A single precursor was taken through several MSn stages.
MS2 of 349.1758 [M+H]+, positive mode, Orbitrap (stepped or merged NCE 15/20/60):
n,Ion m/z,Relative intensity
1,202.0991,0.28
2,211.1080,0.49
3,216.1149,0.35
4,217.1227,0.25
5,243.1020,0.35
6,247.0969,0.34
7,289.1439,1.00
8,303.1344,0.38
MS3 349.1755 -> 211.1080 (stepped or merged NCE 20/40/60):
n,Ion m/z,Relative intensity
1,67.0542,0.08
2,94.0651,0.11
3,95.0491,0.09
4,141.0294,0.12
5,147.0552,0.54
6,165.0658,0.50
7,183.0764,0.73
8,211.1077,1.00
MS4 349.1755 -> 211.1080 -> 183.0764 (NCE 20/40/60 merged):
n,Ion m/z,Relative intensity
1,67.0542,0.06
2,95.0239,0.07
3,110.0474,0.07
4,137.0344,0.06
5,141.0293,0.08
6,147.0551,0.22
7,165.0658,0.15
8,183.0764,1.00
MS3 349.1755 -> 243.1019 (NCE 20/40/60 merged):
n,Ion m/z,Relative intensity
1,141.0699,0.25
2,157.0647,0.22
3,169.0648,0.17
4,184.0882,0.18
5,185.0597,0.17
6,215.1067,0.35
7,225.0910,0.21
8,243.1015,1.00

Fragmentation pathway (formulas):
C18H25N2O5+ -(C8H10O2)-> C10H15N2O3+ -(C2H4)-> C8H11N2O3+
C18H25N2O5+ -(C3H10N2O2)-> C15H15O3+
{"formula": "C18H24N2O5", "smiles": "CCCC1=C(C(=O)OCC)C(c2cccc(OC)c2OC)NC(=O)N1"}
